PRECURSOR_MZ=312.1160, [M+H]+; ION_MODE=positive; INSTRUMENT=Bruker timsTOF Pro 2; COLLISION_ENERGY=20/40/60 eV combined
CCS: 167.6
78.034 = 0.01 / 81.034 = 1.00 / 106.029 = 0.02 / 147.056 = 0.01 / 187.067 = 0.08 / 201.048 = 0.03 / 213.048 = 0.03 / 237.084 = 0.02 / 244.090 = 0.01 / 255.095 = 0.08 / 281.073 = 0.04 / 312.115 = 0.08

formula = C14H15F2N3O3
precursor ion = C14H16F2N3O3+
fragments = 281.073 C13H11F2N2O3+, 213.048 C9H7F2N2O2+, 81.034 C5H5O+
groups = urea; pyridine; furan
smiles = O=C(Nc1cccc(OCC(F)F)n1)N(C)Cc1ccco1
name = 1-[6-(2,2-difluoroethoxy)pyridin-2-yl]-3-[(furan-2-yl)methyl]-3-methylurea
